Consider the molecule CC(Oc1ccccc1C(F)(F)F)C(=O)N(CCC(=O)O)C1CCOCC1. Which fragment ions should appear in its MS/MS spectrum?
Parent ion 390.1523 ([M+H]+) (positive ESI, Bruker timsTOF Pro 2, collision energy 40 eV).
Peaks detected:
**30-100%** 85.0661 143.0305 146.0608 167.0504 189.0532 238.0874
**5-30%** 83.0503 116.0719 119.0521 121.0281 125.0411 149.0415 176.0713 178.0658 288.0881 298.1262
